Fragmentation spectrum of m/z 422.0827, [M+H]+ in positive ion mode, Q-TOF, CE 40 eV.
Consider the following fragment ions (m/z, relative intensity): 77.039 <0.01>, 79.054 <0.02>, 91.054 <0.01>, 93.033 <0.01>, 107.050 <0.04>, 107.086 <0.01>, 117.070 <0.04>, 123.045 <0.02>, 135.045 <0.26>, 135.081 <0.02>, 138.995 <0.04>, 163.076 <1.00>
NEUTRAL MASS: 421.0751
FRAGMENTS: 163.076 C10H11O2+; 135.045 C8H7O2+; 117.070 C9H9+
FORMULA: C20H20ClNO5S
SMILES: O=C(NCc1cccc2c1OCCCO2)C1(S(=O)(=O)c2ccc(Cl)cc2)CC1
